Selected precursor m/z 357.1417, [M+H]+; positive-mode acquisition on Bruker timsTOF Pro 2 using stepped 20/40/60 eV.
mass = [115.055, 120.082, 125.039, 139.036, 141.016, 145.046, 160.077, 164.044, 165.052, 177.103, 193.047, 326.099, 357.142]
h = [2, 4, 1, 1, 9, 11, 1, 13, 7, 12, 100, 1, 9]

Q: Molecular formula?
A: C20H18F2N2O2
Q: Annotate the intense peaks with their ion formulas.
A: 193.047 C11H7F2O+, 165.052 C10H7F2+, 164.044 C10H6F2+
Q: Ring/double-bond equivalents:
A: 12
Q: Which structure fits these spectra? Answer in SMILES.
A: CNC(=O)c1cccc(NCc2ccc(-c3c(F)cccc3F)o2)c1C
